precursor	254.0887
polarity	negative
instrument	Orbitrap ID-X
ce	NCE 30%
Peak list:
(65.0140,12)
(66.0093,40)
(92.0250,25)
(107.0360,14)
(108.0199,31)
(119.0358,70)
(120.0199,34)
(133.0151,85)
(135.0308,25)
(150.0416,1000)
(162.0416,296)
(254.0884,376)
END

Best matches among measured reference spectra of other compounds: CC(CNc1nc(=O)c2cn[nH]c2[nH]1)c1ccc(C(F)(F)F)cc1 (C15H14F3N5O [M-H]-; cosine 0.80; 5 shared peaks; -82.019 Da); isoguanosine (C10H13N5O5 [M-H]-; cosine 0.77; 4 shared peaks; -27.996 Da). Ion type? [M-H]-. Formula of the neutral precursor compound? C9H13N5O4. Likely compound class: Imidazopyrimidines / Purines and purine derivatives. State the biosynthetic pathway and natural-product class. Alkaloids; Pseudoalkaloids. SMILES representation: Nc1nc(=O)c2ncn(COC(CO)CO)c2[nH]1. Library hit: Ganciclovir. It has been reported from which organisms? Homo sapiens, Acremonium persicinum.
